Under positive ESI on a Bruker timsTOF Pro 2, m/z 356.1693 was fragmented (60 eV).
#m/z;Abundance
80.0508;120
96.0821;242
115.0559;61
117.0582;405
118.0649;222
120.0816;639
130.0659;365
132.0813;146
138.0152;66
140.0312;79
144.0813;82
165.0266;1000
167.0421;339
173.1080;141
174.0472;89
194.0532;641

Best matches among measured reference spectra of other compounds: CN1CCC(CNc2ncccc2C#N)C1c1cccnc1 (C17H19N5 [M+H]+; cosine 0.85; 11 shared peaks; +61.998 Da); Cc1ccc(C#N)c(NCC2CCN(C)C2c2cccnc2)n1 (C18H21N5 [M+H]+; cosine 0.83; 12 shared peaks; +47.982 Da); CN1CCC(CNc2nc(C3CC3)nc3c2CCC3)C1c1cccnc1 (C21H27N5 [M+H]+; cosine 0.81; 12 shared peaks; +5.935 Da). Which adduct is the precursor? [M+H]+. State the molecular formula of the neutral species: C19H19F2N5. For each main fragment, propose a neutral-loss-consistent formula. 194.0532 C9H6F2N3+; 165.0266 C8H3F2N2+; 120.0816 C8H10N+. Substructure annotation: tertiary amine; benzene ring; pyridine; pyrrolidine; pyrimidine; aryl fluoride. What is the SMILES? CN1CCC(CNc2ncnc3cc(F)c(F)cc23)C1c1cccnc1.
